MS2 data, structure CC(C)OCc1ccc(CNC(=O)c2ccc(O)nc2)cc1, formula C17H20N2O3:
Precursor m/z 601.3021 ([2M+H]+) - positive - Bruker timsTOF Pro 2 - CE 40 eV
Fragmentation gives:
small peaks, below 5%: 121.0640
mid-size peaks, 5-30%: 120.0808 122.0232
big peaks, above 30% of base peak: 241.0981
CCS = 244.7
